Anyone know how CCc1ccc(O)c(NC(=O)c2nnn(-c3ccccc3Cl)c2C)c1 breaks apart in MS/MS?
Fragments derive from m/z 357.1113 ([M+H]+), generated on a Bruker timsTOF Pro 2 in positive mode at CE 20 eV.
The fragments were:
# LARGE
136.0759 [C8H10NO+]; 152.0264; 166.0422; 174.0916; 192.0214; 194.0369; 294.1363; 329.1055
# MEDIUM
202.0864; 220.0277 [C10H7ClN3O+]; 301.1106; 357.1112 [C18H18ClN4O2+]
